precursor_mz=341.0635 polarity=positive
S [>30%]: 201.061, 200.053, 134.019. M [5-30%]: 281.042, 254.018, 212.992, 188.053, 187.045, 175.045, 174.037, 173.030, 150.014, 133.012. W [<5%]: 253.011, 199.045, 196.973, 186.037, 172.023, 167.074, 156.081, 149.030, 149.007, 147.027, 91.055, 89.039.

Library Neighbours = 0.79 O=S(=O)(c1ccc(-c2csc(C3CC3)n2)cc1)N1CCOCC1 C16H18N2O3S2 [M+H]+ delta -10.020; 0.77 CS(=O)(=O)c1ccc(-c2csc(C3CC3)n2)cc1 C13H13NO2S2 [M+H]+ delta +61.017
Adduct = [M+H]+
Neutral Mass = 340.0551
Formula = C14H16N2O4S2
Smiles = COC(=O)CCCc1nc(-c2ccc(S(N)(=O)=O)cc2)cs1
Name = methyl 4-[4-(4-sulfamoylphenyl)-1,3-thiazol-2-yl]butanoate
Instrument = Bruker timsTOF Pro 2
Collision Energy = 60 eV
Ccs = 180.7
